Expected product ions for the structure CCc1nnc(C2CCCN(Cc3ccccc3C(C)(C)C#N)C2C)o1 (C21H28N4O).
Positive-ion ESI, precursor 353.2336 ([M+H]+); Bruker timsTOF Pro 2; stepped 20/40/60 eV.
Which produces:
major [over 30%]: m/z 353.2357 [C21H29N4O+], 158.0974 [C11H12N+]
moderate [5 to 30%]: m/z 143.0737 [C10H9N+], 153.1032 [C8H13N2O+], 131.0863 [C10H11+], 91.0548 [C7H7+], 115.0548 [C9H7+]
minor [up to 5%]: m/z 142.0668 [C10H8N+], 129.0707 [C10H9+], 141.0706 [C11H9+]
Collision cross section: 189.5
